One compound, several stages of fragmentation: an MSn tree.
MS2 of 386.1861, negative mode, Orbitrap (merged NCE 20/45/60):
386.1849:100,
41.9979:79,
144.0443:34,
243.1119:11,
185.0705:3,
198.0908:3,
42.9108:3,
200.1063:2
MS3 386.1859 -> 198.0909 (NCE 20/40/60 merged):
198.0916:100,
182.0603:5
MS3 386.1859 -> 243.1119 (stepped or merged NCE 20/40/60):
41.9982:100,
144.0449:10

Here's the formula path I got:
C24H24N3O2- -(C11H12N2O)-> C13H12NO-
{"adduct": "[M-H]-", "formula": "C24H25N3O2", "class": "Isoquinolones and derivatives", "smiles": "CC(C)Cn1cc(C(=O)NCCc2c[nH]c3ccccc23)c2ccccc2c1=O"}
